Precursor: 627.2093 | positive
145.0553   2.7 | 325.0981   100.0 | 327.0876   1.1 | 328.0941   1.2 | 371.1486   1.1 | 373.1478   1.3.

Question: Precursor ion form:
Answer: [2M+Na]+
Question: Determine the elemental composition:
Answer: C16H18N2O2S
Question: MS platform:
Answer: Bruker timsTOF Pro 2
Question: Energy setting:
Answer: 20 eV
Question: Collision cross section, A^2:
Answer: 236.8
